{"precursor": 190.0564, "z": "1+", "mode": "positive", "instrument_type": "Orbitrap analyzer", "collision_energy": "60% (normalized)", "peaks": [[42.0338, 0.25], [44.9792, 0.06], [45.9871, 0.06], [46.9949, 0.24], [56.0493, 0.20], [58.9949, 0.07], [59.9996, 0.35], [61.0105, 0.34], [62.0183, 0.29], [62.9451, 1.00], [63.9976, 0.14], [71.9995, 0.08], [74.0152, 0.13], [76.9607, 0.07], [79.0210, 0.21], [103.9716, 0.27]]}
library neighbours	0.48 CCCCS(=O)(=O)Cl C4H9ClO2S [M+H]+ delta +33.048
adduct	[M+H]+
formula	C6H12N3PS
fragments	103.9716 C2H3NPS+; 42.0338 C2H4N+
smiles	N1(P(=S)(N2CC2)N2CC2)CC1
name	thiotepa
